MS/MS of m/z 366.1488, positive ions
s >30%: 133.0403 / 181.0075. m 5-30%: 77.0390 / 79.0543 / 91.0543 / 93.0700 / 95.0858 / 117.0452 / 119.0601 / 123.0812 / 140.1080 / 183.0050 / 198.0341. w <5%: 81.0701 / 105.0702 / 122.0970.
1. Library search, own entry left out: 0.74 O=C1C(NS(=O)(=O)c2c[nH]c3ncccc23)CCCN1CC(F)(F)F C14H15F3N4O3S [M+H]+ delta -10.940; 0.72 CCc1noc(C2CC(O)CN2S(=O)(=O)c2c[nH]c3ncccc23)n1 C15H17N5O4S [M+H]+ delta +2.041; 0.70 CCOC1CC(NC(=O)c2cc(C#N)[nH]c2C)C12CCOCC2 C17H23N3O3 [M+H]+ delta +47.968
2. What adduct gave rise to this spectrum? [M+H]+
3. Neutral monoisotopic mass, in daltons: 365.1409
4. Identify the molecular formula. C17H23N3O4S
5. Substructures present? sulfonamide; pyridine
6. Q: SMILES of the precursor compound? CCOC1CC(NS(=O)(=O)c2c[nH]c3ncccc23)C12CCOCC2
7. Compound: N-{3-ethoxy-7-oxaspiro[3.5]nonan-1-yl}-1H-pyrrolo[2,3-b]pyridine-3-sulfonamide
8. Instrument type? Bruker timsTOF Pro 2
9. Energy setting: 40 eV
10. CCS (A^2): 189.1
